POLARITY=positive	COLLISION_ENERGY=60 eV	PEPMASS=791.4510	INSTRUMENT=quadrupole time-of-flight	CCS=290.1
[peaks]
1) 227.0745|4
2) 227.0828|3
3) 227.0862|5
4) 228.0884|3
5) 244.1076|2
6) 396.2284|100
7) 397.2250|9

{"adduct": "[2M+H]+", "formula": "C23H29N3O3", "smiles": "O=C(NCc1ccc(Oc2ccccc2)nc1)NC1CCC2(CCOCC2)CC1"}
